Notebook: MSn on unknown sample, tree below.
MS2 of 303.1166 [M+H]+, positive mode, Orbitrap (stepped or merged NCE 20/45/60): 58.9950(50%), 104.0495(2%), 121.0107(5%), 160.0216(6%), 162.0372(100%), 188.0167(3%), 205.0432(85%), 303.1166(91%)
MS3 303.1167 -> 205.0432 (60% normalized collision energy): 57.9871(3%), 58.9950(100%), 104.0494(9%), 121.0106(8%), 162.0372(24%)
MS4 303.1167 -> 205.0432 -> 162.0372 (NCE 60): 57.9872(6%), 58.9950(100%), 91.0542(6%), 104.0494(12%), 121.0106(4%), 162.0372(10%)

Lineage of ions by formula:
C16H19N2O2S+ -(C6H10O)-> C10H9N2OS+ -(CHNO)-> C9H8NS+
What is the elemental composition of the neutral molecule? C16H18N2O2S
Tentative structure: c1ccc(-c2ncc(C(=O)NC3(C)CCOCC3)s2)cc1
